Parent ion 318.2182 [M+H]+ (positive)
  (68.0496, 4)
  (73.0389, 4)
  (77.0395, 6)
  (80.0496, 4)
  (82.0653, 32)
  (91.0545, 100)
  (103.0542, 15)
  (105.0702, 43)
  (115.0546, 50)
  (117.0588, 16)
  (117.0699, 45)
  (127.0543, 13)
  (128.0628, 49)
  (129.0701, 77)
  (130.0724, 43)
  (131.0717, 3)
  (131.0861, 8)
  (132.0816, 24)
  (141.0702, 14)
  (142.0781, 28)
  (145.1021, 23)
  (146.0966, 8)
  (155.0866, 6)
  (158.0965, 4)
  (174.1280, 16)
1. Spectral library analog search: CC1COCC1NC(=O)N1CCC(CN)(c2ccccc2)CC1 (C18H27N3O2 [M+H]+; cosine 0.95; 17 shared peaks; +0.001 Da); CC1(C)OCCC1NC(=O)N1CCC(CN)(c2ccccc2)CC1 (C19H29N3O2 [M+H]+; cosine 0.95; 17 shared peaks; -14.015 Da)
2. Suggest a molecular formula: C18H27N3O2
3. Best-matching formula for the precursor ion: C18H28N3O2+
4. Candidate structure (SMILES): NCC1(c2ccccc2)CCN(C(=O)NCC2CCCO2)CC1
5. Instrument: Bruker timsTOF Pro 2
6. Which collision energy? 60 eV
7. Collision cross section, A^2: 180.0
